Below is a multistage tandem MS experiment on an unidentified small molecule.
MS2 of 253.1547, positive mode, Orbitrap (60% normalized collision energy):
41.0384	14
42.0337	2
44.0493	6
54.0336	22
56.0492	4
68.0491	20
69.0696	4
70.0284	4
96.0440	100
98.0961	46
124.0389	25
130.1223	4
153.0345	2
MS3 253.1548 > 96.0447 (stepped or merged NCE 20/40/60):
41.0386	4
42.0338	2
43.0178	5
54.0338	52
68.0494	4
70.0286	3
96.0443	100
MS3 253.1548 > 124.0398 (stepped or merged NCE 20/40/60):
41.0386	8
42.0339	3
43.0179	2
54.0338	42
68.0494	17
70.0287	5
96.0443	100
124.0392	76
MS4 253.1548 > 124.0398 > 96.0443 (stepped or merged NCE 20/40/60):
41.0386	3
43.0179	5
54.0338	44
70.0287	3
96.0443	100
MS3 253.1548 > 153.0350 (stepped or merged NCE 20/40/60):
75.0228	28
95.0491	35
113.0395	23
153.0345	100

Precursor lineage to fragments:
C13H21N2O3+ -(C8H15NO2)-> C5H6NO+
C13H21N2O3+ -(C7H15NO)-> C6H6NO2+ -(CO)-> C5H6NO+
1. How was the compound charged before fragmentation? [M+H]+
2. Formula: C13H20N2O3
3. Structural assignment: COCC1CCN(C(=O)CCc2ccon2)CC1
